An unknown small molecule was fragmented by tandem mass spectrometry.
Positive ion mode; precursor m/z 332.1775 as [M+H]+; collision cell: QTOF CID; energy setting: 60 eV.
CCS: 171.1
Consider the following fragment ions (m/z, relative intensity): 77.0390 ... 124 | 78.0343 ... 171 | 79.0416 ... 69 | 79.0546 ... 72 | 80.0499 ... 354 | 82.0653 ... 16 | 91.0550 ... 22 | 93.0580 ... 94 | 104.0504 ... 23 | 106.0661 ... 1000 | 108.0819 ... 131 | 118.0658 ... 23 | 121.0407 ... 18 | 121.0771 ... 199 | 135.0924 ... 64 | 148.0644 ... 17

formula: C18H22FN3O2
groups: urea, benzene ring, pyridine, aryl fluoride
smiles: c1cncc(C(C)N(C)C(=O)NCC(C)Oc2cccc(F)c2)c1
